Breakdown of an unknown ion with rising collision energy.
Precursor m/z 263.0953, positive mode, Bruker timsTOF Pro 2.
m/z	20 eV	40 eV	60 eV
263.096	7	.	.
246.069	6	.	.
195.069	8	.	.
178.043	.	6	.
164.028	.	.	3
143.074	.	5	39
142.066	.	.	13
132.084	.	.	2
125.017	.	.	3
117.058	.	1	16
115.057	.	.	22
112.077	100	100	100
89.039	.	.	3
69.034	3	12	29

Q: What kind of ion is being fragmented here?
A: [M+H]+
Q: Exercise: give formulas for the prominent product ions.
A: 143.074 C10H9N+, 142.066 C10H8N+, 117.058 C8H7N+, 115.057 C9H7+, 112.077 C6H10NO+, 69.034 C4H5O+
Q: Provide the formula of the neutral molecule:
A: C14H15ClN2O
Q: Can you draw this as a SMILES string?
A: O=C(NCCn1ccc2cc(Cl)ccc21)C1CC1
